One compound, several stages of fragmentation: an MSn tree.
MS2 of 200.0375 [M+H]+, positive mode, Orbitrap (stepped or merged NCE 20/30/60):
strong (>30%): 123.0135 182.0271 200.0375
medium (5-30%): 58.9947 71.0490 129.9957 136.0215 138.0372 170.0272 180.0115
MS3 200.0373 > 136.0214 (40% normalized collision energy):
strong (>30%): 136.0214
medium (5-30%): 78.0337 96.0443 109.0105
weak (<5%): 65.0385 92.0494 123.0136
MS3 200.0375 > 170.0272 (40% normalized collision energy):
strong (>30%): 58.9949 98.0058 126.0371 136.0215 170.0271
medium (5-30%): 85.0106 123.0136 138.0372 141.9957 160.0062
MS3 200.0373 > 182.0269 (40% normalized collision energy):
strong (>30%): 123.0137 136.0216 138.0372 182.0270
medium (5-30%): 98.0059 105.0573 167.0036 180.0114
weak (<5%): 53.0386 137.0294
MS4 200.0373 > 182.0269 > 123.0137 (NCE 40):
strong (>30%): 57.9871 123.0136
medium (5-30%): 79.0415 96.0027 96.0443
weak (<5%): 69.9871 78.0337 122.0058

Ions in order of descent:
C8H10NO3S+ -(CH4O3)-> C7H6NS+
C8H10NO3S+ -(CH2O)-> C7H8NO2S+
C8H10NO3S+ -(H2O)-> C8H8NO2S+ -(C2H3O2)-> C6H5NS+
{"formula": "C8H9NO3S", "smiles": "O=C(O)c1cnc(C2CCCO2)s1"}
